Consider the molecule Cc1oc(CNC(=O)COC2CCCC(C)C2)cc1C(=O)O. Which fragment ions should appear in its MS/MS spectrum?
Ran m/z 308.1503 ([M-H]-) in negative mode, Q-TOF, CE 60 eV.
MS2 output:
Strong: m/z 110.060 [C6H8NO-]
Medium: m/z 152.035 [C7H6NO3-]	108.045 [C6H6NO-]	81.021	124.041 [C6H6NO2-]	96.044 [C5H6NO-]	109.065 [C7H9O-]
Weak: m/z 138.056 [C7H8NO2-]	93.033 [C6H5O-]	92.047
